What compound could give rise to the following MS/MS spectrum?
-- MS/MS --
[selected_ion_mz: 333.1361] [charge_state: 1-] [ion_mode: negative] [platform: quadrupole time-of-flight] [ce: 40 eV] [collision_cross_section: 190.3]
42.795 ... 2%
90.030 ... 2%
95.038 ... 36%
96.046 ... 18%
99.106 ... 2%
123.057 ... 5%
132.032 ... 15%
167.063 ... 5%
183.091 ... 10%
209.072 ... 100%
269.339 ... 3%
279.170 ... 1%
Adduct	[M-H]-
Formula	C19H18N4O2
Smiles	Cc1ccc(=O)n(CC(=O)Nc2ccccc2Nc2ccccc2)n1
